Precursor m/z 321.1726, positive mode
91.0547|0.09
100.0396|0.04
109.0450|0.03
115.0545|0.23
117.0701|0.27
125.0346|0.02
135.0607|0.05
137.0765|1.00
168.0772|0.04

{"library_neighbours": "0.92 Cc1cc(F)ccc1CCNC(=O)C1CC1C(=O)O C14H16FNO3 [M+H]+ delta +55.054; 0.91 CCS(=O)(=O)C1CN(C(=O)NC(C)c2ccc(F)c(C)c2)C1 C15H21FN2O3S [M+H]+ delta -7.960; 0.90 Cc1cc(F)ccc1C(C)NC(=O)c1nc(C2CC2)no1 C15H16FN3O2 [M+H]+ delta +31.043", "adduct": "[M+H]+", "formula": "C16H21FN4O2", "rdbe": "8", "groups": "amide; benzene ring; aryl fluoride", "smiles": "Cc1cc(C(C)NC(=O)CCc2nc(N(C)C)no2)ccc1F", "instrument": "Bruker timsTOF Pro 2", "collision_energy": "40 eV", "ccs": "181.5"}
